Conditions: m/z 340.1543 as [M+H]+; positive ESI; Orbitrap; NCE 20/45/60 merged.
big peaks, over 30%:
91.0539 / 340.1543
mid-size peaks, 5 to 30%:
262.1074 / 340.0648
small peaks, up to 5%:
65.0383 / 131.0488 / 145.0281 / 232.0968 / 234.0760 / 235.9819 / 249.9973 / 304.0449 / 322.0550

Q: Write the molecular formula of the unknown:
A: C20H21NO4
Q: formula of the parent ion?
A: C20H22NO4+
Q: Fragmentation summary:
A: 262.1074 C14H16NO4+, 145.0281 C9H5O2+, 91.0539 C7H7+
Q: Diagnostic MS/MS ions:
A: 91.0539 = benzyl/tropylium
Q: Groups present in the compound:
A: ester, lactam, benzene ring
Q: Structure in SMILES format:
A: CCOC(=O)COc1cccc2c1CCN(Cc1ccccc1)C2=O
